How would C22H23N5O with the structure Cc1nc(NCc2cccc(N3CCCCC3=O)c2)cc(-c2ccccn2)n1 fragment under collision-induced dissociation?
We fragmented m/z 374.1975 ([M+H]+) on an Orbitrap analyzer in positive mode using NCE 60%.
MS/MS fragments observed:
BEGIN PEAKS
55.0178 0.15
88.0756 0.06
91.0542 0.05
118.0651 0.10
128.0620 0.05
131.0729 0.06
132.0808 0.13
133.0886 0.22
146.0600 0.06
160.1121 0.46
170.0967 0.09
187.0990 0.07
188.1071 1.00
204.1385 0.05
END PEAKS
